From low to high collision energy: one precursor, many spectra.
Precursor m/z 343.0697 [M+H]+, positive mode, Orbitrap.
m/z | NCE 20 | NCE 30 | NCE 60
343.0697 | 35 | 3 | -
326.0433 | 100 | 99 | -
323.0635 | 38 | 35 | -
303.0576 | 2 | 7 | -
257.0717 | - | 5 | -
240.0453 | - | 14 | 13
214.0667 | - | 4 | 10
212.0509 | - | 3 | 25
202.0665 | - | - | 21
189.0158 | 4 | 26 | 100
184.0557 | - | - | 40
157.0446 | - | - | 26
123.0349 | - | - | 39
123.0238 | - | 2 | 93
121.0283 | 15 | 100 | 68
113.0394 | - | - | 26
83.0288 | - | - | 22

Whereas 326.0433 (C15H8F4NO3+) is the most intense fragment under gentle conditions, 189.0158 (C8H4F3O2+) prevails under harsh ones.
Q: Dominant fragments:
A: 326.0433 C15H8F4NO3+; 323.0635 C15H10F3N2O3+; 240.0453 C14H7FNO2+; 212.0509 C13H7FNO+; 202.0665 C12H9FNO+; 189.0158 C8H4F3O2+; 184.0557 C12H7FN+; 123.0349 C6H4FN2+
Q: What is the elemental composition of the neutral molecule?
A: C15H10F4N2O3
Q: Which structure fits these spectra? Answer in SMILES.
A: NC(=O)c1cc(NC(=O)c2ccccc2OC(F)(F)F)ccc1F
